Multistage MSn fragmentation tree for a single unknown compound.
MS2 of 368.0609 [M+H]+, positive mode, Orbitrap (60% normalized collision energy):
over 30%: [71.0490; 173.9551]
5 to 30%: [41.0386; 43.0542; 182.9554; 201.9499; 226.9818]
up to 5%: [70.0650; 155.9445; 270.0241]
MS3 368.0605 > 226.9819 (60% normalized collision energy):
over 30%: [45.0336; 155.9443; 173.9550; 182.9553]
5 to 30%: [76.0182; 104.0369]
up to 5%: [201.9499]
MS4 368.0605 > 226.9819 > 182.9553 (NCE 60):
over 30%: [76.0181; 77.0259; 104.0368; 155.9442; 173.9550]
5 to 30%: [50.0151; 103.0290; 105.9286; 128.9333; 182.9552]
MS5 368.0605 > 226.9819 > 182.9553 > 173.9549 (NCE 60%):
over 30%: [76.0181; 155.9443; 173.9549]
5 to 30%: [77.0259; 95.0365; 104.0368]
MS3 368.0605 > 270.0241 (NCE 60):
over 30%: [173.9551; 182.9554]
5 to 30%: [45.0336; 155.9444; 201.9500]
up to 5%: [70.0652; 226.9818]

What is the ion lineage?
C15H19BrN3O3+ -(C7H11NO2)-> C8H8BrN2O+ -(C2H4O)-> C6H4BrN2+
C15H19BrN3O3+ -(C5H6O2)-> C10H13BrN3O+
Formula	C15H18BrN3O3
Smiles	O=C(c1ccc(Br)cn1)N1CCN(C(=O)C2CCCO2)CC1
Name	1-(5-bromopyridine-2-carbonyl)-4-(oxolane-2-carbonyl)piperazine
